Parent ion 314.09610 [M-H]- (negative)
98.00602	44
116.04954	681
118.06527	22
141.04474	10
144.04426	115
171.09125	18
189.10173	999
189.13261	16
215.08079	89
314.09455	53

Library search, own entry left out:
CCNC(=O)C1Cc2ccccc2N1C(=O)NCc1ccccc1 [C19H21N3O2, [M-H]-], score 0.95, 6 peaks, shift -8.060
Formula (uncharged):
C16H17N3O2S
Write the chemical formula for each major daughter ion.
189.10173 C11H13N2O-; 144.04426 C9H6NO-; 116.04954 C8H6N-
Going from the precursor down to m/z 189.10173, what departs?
C5H3NOS
How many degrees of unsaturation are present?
10
Candidate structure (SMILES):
CCNC(=O)C1Cc2ccccc2N1C(=O)Nc1cccs1
Instrument:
Orbitrap ID-X
Which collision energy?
merged NCE 15/20/60
